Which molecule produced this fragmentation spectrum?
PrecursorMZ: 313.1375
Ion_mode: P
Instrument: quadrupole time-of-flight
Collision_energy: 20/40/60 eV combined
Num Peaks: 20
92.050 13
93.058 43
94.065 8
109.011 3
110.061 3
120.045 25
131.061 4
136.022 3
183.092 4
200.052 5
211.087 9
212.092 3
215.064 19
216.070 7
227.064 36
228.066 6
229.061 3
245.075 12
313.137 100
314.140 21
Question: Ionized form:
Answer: [M+H]+
Question: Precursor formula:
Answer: C18H21N2OS+
Question: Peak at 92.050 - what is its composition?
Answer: C6H6N+
Question: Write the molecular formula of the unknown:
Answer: C18H20N2OS
Question: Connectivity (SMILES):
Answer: Cc1ccc(C(=O)Nc2ccccc2SC2CCCC2)cn1
Question: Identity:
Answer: N-[2-(cyclopentylsulfanyl)phenyl]-6-methylpyridine-3-carboxamide
